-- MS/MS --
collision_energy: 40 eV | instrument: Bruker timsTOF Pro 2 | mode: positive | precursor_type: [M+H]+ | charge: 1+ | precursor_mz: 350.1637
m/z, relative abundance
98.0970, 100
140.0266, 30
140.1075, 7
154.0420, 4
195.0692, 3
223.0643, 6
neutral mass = 349.1557
precursor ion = C18H25ClN3O2+
formula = C18H24ClN3O2
smiles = O=C(C)N1CCC(NC2CCN(c3ccccc3Cl)C2=O)C(C)C1
